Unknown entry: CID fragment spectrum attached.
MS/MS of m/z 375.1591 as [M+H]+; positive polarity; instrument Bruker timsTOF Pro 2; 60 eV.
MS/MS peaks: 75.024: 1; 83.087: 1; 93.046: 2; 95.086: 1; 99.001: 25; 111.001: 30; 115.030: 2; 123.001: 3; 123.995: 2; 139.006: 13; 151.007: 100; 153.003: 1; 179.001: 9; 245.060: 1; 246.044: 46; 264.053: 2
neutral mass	374.1510
precursor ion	C19H24ClN4O2+
fragments	246.044 C12H9ClN3O+, 111.001 C6H4Cl+
formula	C19H23ClN4O2
rdbe	10
groups	amide; benzene ring; aryl chloride
smiles	c1(C(=O)NC2(CCC)CCOC2)nc(C2CC2)n(-c2ccccc2Cl)n1
